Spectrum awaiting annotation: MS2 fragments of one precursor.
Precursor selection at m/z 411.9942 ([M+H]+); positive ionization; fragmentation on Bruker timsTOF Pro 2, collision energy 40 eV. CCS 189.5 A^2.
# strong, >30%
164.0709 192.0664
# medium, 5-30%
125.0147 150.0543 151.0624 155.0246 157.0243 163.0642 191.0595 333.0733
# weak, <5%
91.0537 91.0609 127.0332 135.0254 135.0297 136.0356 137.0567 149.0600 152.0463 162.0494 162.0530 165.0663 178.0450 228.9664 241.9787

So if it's [M+H]+, the molecule itself is 411.9942 - 1.0073 = 410.9869 Da.
Elemental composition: C17H15BrClNO4, -0.9 ppm, RDBE 10.
Here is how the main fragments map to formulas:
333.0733 C17H16ClNO4+, loss of a bromine radical (Br)
192.0664 C10H10NO3+, loss of C7H6BrClO
164.0709 C9H10NO2+, loss of C8H6BrClO2
163.0642 C9H9NO2+, loss of C8H7BrClO2
151.0624 C8H9NO2+, loss of C9H7BrClO2
150.0543 C8H8NO2+, loss of C9H8BrClO2
125.0147 C7H6Cl+, loss of C10H10BrNO4; chlorobenzyl
Assign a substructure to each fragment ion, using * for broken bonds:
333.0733 *c1cc2c(cc1NC(=O)COc1ccc(Cl)c(C)c1)OCCO2
192.0664 *CC(=O)Nc1cc2c(cc1*)OCCO2
164.0709 *NC(=O)COc1ccc(*)c(C)c1
163.0642 *NC(=O)COc1ccc(*)c(C)c1
The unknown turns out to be N-(7-bromo-2,3-dihydro-1,4-benzodioxin-6-yl)-2-(4-chloro-3-methylphenoxy)acetamide; its formula is C17H15BrClNO4 and its SMILES is Cc1cc(OCC(=O)Nc2cc3c(cc2Br)OCCO3)ccc1Cl.
